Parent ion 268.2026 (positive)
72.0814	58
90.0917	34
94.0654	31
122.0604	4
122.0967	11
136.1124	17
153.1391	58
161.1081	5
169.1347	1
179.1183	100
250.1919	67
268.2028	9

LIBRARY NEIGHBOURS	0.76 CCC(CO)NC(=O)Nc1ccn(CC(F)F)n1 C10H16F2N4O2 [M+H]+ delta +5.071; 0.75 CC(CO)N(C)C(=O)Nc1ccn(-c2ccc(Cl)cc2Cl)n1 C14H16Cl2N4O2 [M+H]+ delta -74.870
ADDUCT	[M+H]+
CANDIDATE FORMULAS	C7H25N9S (-0.1 ppm), C14H25N3O2 (+2.4 ppm), C7H22FN9O (+8.2 ppm); 5 CHNOPSFCl formulas within 10 ppm
FORMULA	C14H25N3O2
SMILES	CC(CCc1cccn1C)NC(=O)NCC(C)(C)O
INSTRUMENT	Bruker timsTOF Pro 2
COLLISION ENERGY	20 eV
CCS	161.1
